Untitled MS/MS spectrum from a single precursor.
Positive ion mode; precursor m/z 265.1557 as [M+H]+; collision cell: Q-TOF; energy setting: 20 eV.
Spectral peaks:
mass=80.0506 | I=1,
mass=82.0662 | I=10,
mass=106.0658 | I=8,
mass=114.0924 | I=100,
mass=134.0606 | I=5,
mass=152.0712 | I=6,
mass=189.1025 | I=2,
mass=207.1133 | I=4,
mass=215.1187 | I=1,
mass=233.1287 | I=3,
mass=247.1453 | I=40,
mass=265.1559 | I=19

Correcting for [M+H]+, the parent compound comes out at 265.1557 - 1.0073 = 264.1484 Da.
With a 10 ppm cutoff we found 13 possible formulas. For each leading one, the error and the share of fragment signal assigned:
C7H20N8OS +1.3 ppm, 91%
C14H20N2O3 +3.9 ppm, 99%
C7H17FN8O2 +9.7 ppm, 95%
C14H20N2O3 explains the most fragment signal, so it is taken as the formula (+3.9 ppm, 6 rings plus double bonds).
Observed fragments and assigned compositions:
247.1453 C14H19N2O2+, loss of water (H2O)
207.1133 C11H15N2O2+, loss of C3H6O
134.0606 C8H8NO+, loss of C6H13NO2
114.0924 C6H12NO+, loss of C8H9NO2
106.0658 C7H8N+, loss of C7H13NO3
82.0662 C5H8N+, loss of C9H13NO3
Fragment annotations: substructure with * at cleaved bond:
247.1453 *CC1CC(OC)CN1C(=O)c1cc(CC)ccn1
134.0606 *C(=O)c1cc(CC)ccn1
114.0924 *CC1CC(OC)CN1*
106.0658 *c1cc(CC)ccn1
Best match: C(C)c1ccnc(C(=O)N2CC(OC)CC2CO)c1 [C14H20N2O3]
